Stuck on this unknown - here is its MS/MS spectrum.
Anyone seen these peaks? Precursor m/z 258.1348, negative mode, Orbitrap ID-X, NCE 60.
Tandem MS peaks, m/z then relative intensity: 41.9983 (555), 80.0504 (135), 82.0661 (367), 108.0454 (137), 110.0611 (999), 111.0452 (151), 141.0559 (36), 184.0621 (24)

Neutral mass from [M-H]-: 258.1348 + 1.0073 = 259.1421 Da.
4 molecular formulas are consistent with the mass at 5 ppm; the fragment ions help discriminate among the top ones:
C8H17F4N5 +0.3 ppm, 15%
C12H21NO5 +0.4 ppm, 99%
C13H25NS2 -3.0 ppm, 21%
C13H17N5O -4.8 ppm, 91%
For C12H21NO5, m/z 111.0452 corresponds to C6H7O2-; C13H17N5O offers no such fragment.
The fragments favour C12H21NO5 (+0.4 ppm; RDBE 3).
What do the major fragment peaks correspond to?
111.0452 C6H7O2-, loss of C6H13NO3
110.0611 C6H8NO-, loss of C6H12O4
108.0454 C6H6NO-, loss of C6H14O4
82.0661 C5H8N-, loss of C7H12O5
41.9983 CNO-, loss of C11H20O4; cyanate
Portions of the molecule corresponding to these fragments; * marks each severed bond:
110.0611 *NC(*)C1CCOCC1
Correct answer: CC(C)(C)OC(=O)NC(C(=O)O)C1CCOCC1 with formula C12H21NO5
Note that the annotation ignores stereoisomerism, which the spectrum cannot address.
